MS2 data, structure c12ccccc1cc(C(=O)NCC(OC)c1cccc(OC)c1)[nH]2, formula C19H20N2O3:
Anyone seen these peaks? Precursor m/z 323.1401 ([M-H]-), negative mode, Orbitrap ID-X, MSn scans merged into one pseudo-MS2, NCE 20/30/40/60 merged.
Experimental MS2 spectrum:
strong [> 30 %]: 41.9983, 116.0505, 159.0561, 323.1392. medium [5–30 %]: 64.0192, 132.0454, 291.1130. weak [≤ 5 %]: 115.0427, 131.0375, 141.0458, 146.0611.
